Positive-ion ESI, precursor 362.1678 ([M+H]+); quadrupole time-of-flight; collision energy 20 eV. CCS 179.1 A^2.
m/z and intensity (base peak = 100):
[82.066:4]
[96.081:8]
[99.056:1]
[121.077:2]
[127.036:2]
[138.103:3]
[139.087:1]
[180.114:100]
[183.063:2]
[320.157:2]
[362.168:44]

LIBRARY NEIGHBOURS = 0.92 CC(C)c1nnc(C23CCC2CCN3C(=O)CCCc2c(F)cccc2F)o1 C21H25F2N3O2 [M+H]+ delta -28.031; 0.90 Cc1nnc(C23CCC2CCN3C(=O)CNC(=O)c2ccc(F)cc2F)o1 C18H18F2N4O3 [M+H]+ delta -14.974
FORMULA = C19H21F2N3O2
PRECURSOR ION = C19H22F2N3O2+
FRAGMENTS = 96.081 C6H10N+, 82.066 C5H8N+
RDBE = 10
GROUPS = amide; benzene ring; pyrrolidine; aryl fluoride
SMILES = Cc1nnc(C23CCC2CCN3C(=O)CCCc2c(F)cccc2F)o1
